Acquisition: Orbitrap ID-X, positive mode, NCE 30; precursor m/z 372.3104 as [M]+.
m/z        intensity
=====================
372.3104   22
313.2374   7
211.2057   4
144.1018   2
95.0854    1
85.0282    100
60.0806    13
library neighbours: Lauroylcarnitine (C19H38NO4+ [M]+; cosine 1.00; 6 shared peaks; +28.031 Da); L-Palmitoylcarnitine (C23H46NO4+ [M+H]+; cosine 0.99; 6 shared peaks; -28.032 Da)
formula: C21H42NO4+
neutral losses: C3H9N (trimethylamine) to 313.2374
class: Quaternary ammonium salts
np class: Fatty acids / Fatty esters / Fatty acyl carnitines
groups: carboxylic acid, ester, quaternary ammonium, long alkyl chain
smiles: CCCCCCCCCCCCCC(=O)OC(CC(=O)O)C[N+](C)(C)C
name: Tetradecanoylcarnitine
